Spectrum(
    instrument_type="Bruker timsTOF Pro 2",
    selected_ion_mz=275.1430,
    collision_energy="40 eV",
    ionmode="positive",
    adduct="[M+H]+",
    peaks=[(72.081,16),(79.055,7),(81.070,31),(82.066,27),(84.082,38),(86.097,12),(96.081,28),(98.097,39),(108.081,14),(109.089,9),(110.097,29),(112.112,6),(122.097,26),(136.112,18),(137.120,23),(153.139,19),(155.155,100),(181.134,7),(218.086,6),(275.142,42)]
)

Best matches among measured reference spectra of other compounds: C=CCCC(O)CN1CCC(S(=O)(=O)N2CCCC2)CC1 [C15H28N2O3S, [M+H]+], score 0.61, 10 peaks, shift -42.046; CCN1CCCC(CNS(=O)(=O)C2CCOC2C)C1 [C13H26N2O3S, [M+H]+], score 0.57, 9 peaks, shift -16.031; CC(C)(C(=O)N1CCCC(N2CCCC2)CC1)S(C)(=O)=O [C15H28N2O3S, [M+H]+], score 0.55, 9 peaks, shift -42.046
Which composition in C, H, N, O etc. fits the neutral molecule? C12H22N2O3S
Give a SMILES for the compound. CCN1CCC2CCC(C1)N2C(=O)CS(C)(=O)=O
Name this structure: 1-{3-ethyl-3,9-diazabicyclo[4.2.1]nonan-9-yl}-2-methanesulfonylethan-1-one
